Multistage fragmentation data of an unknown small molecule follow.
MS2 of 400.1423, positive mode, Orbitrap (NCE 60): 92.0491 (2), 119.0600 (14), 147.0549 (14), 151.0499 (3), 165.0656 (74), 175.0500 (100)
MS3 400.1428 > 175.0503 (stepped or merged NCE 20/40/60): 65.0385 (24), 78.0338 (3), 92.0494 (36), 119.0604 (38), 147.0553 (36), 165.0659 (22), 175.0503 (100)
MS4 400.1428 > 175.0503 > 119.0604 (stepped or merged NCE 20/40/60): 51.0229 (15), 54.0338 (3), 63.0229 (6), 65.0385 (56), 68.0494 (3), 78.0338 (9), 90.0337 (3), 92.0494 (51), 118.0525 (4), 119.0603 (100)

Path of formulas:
C21H23ClN3O3+ -(C12H16ClNO)-> C9H7N2O2+ -(C2O2)-> C7H7N2+
What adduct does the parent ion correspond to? [M+H]+
Which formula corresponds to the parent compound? C21H22ClN3O3
Structure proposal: c1(=O)[nH]c2ccc(C(=O)NCC3(c4ccccc4Cl)CCOCC3)cc2n1C
